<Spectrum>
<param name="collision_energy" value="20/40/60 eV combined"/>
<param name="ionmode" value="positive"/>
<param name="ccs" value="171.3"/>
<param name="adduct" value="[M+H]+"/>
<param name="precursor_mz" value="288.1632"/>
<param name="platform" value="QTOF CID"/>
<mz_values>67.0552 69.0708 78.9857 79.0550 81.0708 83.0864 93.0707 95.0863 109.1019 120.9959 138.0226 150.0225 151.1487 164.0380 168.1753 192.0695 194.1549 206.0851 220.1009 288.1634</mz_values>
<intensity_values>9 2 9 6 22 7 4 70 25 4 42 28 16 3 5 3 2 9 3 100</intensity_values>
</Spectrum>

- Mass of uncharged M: 287.1555
- Formula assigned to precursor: C14H26NO3S+
- Deduce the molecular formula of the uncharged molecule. C14H25NO3S
- Ring/double-bond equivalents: 3
- 2D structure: CS(=O)(=O)CC(=O)N1CCCC1CC1CCCCC1
